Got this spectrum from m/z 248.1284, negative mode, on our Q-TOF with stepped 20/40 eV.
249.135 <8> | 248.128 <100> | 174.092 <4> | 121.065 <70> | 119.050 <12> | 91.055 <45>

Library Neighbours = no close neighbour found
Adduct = [M-H]-
Candidate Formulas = C9H20ClN5O (+0.2 ppm), C8H20N5O2P (+0.9 ppm), C14H19NO3 (-3.3 ppm), C12H18F3NO (+6.5 ppm), C11H20FNO4 (-7.9 ppm); 10 CHNOPSFCl formulas within 10 ppm
Formula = C14H19NO3
Fragments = 174.092 C11H12NO-; 121.065 C8H9O-; 119.050 C8H7O-; 91.055 C7H7-
Rdbe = 6
Groups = carboxylic acid; tertiary amine; benzene ring; morpholine
Smiles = Cc1ccccc1C1CN(CCC(=O)O)CCO1
Name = 3-[2-(2-methylphenyl)morpholin-4-yl]propanoic acid
